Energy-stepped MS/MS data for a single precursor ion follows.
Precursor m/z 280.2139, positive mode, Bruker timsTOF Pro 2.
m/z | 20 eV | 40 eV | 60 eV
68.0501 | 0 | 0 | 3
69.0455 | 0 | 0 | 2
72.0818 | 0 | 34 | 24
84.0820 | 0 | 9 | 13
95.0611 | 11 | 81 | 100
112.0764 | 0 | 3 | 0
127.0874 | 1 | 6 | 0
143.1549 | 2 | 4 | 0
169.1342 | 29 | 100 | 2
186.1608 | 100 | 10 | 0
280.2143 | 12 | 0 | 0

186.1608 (C9H20N3O+) dominates at low energy and 95.0611 (C5H7N2+) at high energy.
Question: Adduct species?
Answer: [M+H]+
Question: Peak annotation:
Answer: 186.1608 C9H20N3O+, 169.1342 C9H17N2O+, 95.0611 C5H7N2+, 84.0820 C5H10N+, 72.0818 C4H10N+
Question: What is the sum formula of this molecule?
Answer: C14H25N5O
Question: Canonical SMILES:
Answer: CCN(C)CC1CCN(C(=O)NC(C)c2cn[nH]c2)C1
